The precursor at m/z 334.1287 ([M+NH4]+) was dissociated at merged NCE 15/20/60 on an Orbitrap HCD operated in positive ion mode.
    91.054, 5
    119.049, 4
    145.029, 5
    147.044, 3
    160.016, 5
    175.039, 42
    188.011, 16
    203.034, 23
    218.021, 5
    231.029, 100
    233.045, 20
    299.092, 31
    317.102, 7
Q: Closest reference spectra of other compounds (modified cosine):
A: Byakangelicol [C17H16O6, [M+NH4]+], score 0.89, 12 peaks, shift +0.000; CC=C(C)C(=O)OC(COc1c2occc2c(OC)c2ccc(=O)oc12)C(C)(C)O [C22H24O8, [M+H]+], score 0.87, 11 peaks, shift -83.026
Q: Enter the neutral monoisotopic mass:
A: 316.0947
Q: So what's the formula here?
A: C17H16O6
Q: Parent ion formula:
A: C17H20NO6+
Q: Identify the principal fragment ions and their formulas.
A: 299.092 C17H15O5+; 231.029 C12H7O5+; 175.039 C10H7O3+
Q: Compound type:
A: Furanocoumarins
Q: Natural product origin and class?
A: Shikimates and Phenylpropanoids; Coumarins
Q: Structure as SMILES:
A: C=C(C)C(O)COc1c2ccoc2c(OC)c2oc(=O)ccc12
Q: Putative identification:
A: Apaensin
